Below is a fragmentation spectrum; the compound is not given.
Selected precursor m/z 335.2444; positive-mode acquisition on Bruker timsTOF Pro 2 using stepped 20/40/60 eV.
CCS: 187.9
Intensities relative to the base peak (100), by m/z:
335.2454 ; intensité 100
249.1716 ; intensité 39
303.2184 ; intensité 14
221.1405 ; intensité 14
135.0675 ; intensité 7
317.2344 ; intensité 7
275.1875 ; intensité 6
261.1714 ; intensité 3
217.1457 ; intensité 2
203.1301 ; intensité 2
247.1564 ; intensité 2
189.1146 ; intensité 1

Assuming [M+H]+, what neutral mass results? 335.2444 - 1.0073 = 334.2371 Da.
Of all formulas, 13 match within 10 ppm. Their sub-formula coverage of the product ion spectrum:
C18H30N4O2 +0.7 ppm, 100%
C18H38OS2 +2.1 ppm, 87%
C16H35N2O3P -4.2 ppm, 100%
C17H35ClN2O2 -4.7 ppm, 100%
C17H34O6 +4.7 ppm, 100%
The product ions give C18H30N4O2 and C17H34O6 the same support; formula: C18H30N4O2 (+0.7 ppm, RDBE 6).
Main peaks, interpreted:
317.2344 C18H29N4O+, loss of water (H2O)
303.2184 C17H27N4O+, loss of methanol (CH4O)
249.1716 C13H21N4O+, loss of C5H10O
221.1405 C11H17N4O+, loss of C7H14O
135.0675 C6H7N4+, loss of C12H24O2
Give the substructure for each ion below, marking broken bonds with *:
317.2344 *C1(C)CCN(c2cc(N3CCC(OC)C(C)(C)C3)ncn2)CC1
303.2184 *C1CCN(c2cc(N3CCC(C)(O)CC3)ncn2)CC1(C)C
ID: OC1(C)CCN(c2cc(N3CCC(OC)C(C)(C)C3)ncn2)CC1  FORMULA: C18H30N4O2
